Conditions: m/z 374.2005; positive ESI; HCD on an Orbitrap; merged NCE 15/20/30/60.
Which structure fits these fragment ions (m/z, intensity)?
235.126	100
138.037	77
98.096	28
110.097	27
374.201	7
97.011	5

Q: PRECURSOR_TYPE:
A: [M+H]+
Q: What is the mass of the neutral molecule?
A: 373.1936
Q: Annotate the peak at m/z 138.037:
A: C7H8NS+
Q: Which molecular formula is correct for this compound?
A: C19H27N5OS
Q: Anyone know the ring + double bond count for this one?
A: 9
Q: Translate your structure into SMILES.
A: N(C)(CC1CCN(Cc2nc3c(s2)CCC3)CC1)c1nccnc1OC
